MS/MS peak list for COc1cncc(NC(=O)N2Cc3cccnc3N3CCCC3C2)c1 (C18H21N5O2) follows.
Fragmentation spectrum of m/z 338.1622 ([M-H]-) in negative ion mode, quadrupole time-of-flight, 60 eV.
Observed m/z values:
Peak m/z | Int. (%) | Ion
80.0381 | 8 | C4H4N2-
93.0455 | 35 | C5H5N2-
108.0328 | 100 | 
117.0469 | 8 | C7H5N2-
119.0260 | 7 | C6H3N2O-
123.0563 | 13 | C6H7N2O-
135.0191 | 8 | C6H3N2O2-
186.1037 | 5 | C11H12N3-
CCS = 186.1
